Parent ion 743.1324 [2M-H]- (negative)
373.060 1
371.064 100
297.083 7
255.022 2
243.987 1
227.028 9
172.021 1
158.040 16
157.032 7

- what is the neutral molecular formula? C14H14F2N4O4S
- Best-matching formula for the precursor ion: C28H27F4N8O8S2-
- So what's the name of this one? N-(2,2-difluoro-1,3-dioxaindan-5-yl)-2-[(5-hydroxy-4-propyl-4H-1,2,4-triazol-3-yl)sulfanyl]acetamide
- Assigned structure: CCCn1c(O)nnc1SCC(=O)Nc1ccc2c(c1)OC(F)(F)O2
- Instrument: Bruker timsTOF Pro 2
- Energy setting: stepped 20/40/60 eV
- Collision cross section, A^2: 255.3
